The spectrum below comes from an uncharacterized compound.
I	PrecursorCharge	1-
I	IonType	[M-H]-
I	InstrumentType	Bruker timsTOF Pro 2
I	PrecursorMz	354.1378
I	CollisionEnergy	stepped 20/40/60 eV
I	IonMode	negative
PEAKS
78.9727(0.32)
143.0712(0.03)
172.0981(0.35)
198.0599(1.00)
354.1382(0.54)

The [M-H]- assignment implies a neutral mass of 354.1378 + 1.0073 = 355.1451 Da.
Accurate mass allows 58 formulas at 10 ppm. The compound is C17H25NO5S (-0.8 ppm, 6 rings plus double bonds).
Candidate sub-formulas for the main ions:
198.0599 C9H12NO2S-, loss of C8H12O3
172.0981 C8H14NO3-, loss of C9H10O2S
143.0712 C7H11O3-, loss of C10H13NO2S
78.9727 HNO2S-, loss of C17H23O3
Parts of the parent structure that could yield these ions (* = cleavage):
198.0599 *NS(=O)(=O)Cc1ccc(CC)cc1
172.0981 *NCC(C(=O)O)C1CCOCC1
143.0712 *C(C(=O)O)C1CCOCC1
78.9727 *NS(*)(=O)=O
This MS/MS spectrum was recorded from CCc1ccc(CS(=O)(=O)NCC(C(=O)O)C2CCOCC2)cc1, which has the formula C17H25NO5S.
